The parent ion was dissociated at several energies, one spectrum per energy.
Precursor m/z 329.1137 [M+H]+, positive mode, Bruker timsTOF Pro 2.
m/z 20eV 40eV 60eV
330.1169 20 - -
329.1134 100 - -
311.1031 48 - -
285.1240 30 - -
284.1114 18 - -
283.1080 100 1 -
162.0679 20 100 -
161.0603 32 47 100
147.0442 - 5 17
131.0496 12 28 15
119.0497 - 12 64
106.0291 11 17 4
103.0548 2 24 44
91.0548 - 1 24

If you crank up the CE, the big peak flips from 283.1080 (C16H15N2O3+) to 161.0603 (C10H9O2+).
1. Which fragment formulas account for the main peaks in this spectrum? 311.1031 C17H15N2O4+, 285.1240 C16H17N2O3+, 283.1080 C16H15N2O3+, 162.0679 C10H10O2+, 161.0603 C10H9O2+, 147.0442 C9H7O2+, 131.0496 C9H7O+, 119.0497 C8H7O+
2. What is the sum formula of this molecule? C17H16N2O5
3. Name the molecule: 5-[(8-methoxy-3,4-dihydro-2H-1-benzopyran-3-yl)carbamoyl]pyridine-2-carboxylic acid
4. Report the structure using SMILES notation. COc1cccc2c1OCC(NC(=O)c1ccc(C(=O)O)nc1)C2
